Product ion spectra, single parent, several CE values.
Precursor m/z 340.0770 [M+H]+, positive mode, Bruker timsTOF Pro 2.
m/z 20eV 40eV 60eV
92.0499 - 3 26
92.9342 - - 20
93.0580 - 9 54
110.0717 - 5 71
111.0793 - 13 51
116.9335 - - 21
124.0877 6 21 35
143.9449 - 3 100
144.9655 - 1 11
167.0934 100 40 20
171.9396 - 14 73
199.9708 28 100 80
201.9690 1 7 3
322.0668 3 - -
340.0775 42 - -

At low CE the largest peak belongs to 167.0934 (C7H11N4O+); by high CE, 143.9449 (C4H3BrN+) is largest.
Annotated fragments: 199.9708 C7H7BrNO+, 171.9396 C5H3BrNO+, 167.0934 C7H11N4O+, 143.9449 C4H3BrN+, 124.0877 C6H10N3+, 110.0717 C5H8N3+, 93.0580 C6H7N+, 92.0499 C6H6N+
Which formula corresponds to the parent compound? C13H18BrN5O
Structure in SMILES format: CCn1cc(Br)cc1C(=O)NCC(C)c1nncn1C
